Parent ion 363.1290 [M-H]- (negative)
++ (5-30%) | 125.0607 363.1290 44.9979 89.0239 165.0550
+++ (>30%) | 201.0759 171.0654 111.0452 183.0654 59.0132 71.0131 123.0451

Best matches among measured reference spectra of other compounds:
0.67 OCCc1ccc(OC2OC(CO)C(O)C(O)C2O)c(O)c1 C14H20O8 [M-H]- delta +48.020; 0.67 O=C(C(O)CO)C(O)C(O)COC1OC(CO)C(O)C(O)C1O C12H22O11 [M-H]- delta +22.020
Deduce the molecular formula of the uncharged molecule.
C15H24O10
Assign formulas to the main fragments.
201.0759 C9H13O5-, 171.0654 C8H11O4-, 111.0452 C6H7O2-
Notes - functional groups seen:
alcohol; glycoside; epoxide
Proposed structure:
O1CCC2C(O)C3OC3(CO)C2C1OC1OC(CO)C(O)C(O)C1O
Name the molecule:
Dihydrocatalpol
MS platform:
Orbitrap ID-X, MSn scans merged into one pseudo-MS2
CE:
NCE 15/20/40/60 merged
